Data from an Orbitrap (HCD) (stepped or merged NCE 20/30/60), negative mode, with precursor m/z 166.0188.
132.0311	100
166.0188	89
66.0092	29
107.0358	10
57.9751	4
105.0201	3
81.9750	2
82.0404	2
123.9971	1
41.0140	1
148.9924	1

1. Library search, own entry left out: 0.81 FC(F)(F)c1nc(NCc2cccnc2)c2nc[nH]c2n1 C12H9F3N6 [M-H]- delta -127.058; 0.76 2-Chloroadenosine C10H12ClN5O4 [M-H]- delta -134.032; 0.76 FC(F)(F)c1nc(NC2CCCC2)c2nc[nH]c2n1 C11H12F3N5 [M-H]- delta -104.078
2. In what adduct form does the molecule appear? [M-H]-
3. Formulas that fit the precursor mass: C4H7ClFN3O (-0.5 ppm), C5H5N5S (-2.9 ppm), C6H11Cl2N (-4.7 ppm)
4. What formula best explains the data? C5H5N5S
5. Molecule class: Organoheterocyclic compounds > Imidazopyrimidines > Purines and purine derivatives
6. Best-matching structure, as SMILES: Nc1nc(S)c2[nH]cnc2n1
7. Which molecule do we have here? 6-Thioguanine
8. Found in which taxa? Paris polyphylla
